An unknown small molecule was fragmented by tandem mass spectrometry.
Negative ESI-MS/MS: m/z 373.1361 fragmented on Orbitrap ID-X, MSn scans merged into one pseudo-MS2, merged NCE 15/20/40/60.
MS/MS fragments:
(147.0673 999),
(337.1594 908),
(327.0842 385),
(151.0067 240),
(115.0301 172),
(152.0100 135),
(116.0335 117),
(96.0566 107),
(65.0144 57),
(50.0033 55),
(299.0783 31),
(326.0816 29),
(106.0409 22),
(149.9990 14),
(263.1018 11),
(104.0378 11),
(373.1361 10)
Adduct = [M+Cl]-
Formula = C15H20F2N6O
Smiles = Cc1cc2nccc(NC(=O)NC3CCN(CC(F)F)CC3)n2n1
